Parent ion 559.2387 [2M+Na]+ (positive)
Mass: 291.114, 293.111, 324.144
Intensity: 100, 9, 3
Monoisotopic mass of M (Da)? 268.1245. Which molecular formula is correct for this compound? C13H20N2O2S. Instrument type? Bruker timsTOF Pro 2. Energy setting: 40 eV. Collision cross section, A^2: 240.4.
